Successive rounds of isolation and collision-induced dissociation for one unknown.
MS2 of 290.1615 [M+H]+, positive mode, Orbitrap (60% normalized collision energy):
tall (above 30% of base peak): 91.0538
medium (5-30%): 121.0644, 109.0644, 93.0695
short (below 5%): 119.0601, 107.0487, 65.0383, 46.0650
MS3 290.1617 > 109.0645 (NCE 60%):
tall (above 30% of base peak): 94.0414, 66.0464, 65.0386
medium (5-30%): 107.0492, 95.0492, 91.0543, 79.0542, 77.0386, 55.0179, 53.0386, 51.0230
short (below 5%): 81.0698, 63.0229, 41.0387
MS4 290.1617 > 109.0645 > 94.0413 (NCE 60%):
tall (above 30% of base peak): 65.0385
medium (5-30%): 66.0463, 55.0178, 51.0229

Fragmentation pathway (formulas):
C14H20N5O2+ -(C7H11N5O)-> C7H9O+ -(CH3)-> C6H6O+
Which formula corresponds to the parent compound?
C14H19N5O2
Candidate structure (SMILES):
COc1ccccc1Cn1cc(CNC(=O)N(C)C)nn1
